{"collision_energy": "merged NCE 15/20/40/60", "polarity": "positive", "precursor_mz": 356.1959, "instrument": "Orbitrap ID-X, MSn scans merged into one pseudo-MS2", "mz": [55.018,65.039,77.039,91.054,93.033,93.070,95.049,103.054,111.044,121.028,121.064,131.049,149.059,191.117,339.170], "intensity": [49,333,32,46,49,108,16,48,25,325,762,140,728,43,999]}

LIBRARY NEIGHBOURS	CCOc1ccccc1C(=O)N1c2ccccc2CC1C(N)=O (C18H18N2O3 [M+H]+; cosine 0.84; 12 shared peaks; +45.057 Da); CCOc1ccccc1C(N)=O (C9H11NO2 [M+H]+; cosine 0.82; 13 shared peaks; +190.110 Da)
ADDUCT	[M+NH4]+
CANDIDATE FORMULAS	C15H23ClN6O (-0.3 ppm), C17H26ClF3O (-1.0 ppm), C20H25ClF2 (+2.3 ppm), C20H22N2O3 (-2.9 ppm), C13H27FN4OS2 (+3.1 ppm); 22 CHNOPSFCl formulas within 5 ppm
FORMULA	C20H22N2O3
FRAGMENTS	339.170 C20H23N2O3+, 149.059 C9H9O2+, 121.064 C8H9O+, 121.028 C7H5O2+, 65.039 C5H5+
GROUPS	amide; lactam; benzene ring
SMILES	CCOc1ccccc1C(=O)Nc1ccc(C)c(N2CCCC2=O)c1
